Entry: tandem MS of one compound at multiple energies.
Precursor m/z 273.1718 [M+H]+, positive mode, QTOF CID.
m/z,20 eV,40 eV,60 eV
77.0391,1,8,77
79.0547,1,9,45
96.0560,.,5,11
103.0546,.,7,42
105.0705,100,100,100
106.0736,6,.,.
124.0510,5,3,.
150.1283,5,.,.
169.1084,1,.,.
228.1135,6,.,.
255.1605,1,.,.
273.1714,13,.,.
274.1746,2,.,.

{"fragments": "105.0705 C8H9+; 103.0546 C8H7+; 96.0560 C4H6N3+; 79.0547 C6H7+; 77.0391 C6H5+", "formula": "C15H20N4O", "smiles": "c1(CN(CC)C(=O)CCc2nnc[nH]2)ccccc1C"}
